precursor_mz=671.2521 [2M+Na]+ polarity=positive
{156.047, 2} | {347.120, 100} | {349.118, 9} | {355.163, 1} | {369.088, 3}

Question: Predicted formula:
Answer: C16H21FN2O2S
Question: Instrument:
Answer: Bruker timsTOF Pro 2
Question: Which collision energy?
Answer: 40 eV
Question: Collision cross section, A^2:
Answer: 247.3
